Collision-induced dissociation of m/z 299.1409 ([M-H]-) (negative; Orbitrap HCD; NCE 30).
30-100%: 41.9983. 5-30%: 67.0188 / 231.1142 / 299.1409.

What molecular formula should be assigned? C17H20N2O3. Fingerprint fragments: 41.9983 = cyanate. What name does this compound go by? N-{3-[(3,4-dimethylbenzoyl)amino]propyl}-2-furamide. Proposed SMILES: Cc1ccc(C(=O)NCCCNC(=O)c2ccco2)cc1C.
